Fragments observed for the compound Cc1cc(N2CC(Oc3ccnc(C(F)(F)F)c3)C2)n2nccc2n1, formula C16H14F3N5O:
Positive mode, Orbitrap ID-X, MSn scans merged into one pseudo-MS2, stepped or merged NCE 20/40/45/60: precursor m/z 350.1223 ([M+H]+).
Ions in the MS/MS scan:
strong (>30%): 161.082 187.098
medium (5-30%): 350.122 66.034 182.041 149.082 67.029 134.071 202.047 119.060 132.055 150.055 160.087 54.034 93.045 91.029
